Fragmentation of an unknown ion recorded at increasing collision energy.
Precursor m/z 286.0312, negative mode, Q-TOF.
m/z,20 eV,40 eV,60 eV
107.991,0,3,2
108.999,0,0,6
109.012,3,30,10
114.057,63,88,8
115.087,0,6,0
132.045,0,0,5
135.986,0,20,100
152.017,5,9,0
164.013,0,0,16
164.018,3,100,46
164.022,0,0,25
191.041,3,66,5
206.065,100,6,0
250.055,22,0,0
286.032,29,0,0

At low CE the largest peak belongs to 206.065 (C11H12NOS-); by high CE, 135.986 (C6H2NOS-) is largest.
Which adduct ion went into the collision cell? [M-H]-. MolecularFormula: C12H14ClNO3S. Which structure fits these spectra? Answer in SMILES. CC(C(=O)N1CCC(C(=O)O)C1)c1ccc(Cl)s1.
